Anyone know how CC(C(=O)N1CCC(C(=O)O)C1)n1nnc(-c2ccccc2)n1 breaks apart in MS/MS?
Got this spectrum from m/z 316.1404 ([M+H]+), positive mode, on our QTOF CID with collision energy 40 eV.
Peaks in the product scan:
70.066:54[C4H8N+] 96.045:35[C5H6NO+] 96.081:122[C6H10N+] 98.061:201[C5H8NO+] 104.050:47[C7H6N+] 110.061:65[C6H8NO+] 114.056:115[C5H8NO2+] 116.071:167[C5H10NO2+] 124.040:42[C6H6NO2+] 124.076:63[C7H10NO+] 142.051:76[C6H8NO3+] 142.087:999[C7H12NO2+] 170.082:21[C8H12NO3+] 185.092:29
Collision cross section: 175.8
